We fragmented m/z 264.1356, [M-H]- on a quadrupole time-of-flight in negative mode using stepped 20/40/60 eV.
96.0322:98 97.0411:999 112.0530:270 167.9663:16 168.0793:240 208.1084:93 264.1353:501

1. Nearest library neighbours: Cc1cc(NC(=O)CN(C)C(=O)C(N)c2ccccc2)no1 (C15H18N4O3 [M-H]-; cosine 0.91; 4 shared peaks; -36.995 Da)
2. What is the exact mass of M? 265.1426
3. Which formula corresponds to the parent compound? C13H19N3O3
4. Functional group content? amide
5. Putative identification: 2-(1-cyclopentyl-N-methylformamido)-N-(5-methyl-1,2-oxazol-3-yl)acetamide
6. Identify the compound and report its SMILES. Cc1cc(NC(=O)CN(C)C(=O)C2CCCC2)no1
